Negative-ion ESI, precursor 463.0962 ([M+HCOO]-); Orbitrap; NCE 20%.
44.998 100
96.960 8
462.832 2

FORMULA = C18H19ClN6O2S
PRECURSOR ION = C19H20ClN6O4S-
FRAGMENTS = 96.960 HO4S-
SMILES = O=S(=O)(c1cccc(Cl)c1)N1CCN(c2cnn3c(C4CC4)nnc3c2)CC1
NAME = 1-(3-CHLOROBENZENESULFONYL)-4-{3-CYCLOPROPYL-[1,2,4]TRIAZOLO[4,3-B]PYRIDAZIN-7-YL}PIPERAZINE
